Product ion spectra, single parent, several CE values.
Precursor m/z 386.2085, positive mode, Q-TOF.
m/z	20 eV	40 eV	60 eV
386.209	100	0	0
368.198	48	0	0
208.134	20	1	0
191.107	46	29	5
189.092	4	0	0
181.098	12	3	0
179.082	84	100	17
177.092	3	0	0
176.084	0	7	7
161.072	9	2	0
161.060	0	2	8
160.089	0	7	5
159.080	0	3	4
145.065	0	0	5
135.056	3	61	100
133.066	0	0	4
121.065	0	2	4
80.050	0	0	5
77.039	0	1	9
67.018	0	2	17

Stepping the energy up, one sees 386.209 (C21H28N3O4+) lose its lead to 135.056 (C7H7N2O+).
What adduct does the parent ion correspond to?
[M+H]+
Formula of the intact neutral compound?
C21H27N3O4
What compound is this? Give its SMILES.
COc1cc(CC2CN(C(=O)c3n[nH]c4c3CC(C)OC4C)C2)cc(OC)c1
